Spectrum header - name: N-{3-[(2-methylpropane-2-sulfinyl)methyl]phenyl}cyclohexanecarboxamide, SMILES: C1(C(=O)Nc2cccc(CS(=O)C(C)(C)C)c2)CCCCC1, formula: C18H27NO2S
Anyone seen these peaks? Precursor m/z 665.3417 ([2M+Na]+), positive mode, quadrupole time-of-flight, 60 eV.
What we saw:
above 30% of base peak:
96.056 [C6H8O+] 113.083 [C6H11NO+] 288.103 [C14H19NNaO2S+]
